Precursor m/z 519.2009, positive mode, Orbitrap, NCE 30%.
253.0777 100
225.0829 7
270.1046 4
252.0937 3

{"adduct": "[M+H]+", "formula": "C26H26F4N4O3", "fragments": "253.0777 C15H10FN2O+; 225.0829 C11H11F2N2O+", "smiles": "NC(=O)C(CC1CC1)C(CCC(F)(F)F)C(=O)NC1N=C(c2ccccc2)c2cccc(F)c2NC1=O"}
